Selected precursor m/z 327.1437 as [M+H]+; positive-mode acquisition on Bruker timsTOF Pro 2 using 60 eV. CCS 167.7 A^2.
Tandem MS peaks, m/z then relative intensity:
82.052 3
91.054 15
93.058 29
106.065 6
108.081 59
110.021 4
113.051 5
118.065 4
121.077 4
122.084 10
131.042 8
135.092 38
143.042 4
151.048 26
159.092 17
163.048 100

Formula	C15H17F3N4O
Smiles	CC(=O)Nc1ccc(C)cc1NCc1nccn1CC(F)(F)F
